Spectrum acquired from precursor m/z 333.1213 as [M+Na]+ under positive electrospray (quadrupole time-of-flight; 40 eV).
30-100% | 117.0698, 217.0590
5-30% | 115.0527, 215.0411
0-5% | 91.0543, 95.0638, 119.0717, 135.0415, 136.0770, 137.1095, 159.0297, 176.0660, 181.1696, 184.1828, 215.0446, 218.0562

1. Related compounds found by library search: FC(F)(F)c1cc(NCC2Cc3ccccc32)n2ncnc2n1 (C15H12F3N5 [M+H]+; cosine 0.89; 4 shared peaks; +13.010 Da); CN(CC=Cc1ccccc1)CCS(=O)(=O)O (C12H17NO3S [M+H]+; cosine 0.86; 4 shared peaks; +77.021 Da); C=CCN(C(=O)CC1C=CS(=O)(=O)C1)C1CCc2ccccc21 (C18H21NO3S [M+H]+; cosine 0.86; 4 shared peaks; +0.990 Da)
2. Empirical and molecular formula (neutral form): C18H18N2O3
3. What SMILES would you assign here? COC(=O)c1cccc(C(=O)N(C)C2CCc3ccccc32)n1
